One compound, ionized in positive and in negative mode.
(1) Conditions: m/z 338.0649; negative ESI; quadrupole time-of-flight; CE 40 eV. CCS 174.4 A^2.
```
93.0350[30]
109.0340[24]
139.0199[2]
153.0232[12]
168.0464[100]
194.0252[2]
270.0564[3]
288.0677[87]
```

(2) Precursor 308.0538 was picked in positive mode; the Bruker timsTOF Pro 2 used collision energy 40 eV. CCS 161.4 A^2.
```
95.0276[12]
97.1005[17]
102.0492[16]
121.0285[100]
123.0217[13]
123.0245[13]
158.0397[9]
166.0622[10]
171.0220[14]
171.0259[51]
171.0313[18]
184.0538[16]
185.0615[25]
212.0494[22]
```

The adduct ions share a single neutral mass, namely 339.0722 from 338.0649 as [M-H]-; 339.0727 from 308.0538 as [M+H-CH3OH]+.
Question: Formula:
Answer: C16H12F3NO4
Question: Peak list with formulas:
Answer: from the [M-H]- precursor, 288.0677 C15H11FNO4-; 168.0464 C8H7FNO2-; 153.0232 C7H4FNO2-; 93.0350 C6H5O-
Question: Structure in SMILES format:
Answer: COC(=O)c1cc(NC(=O)c2ccccc2OC(F)F)ccc1F
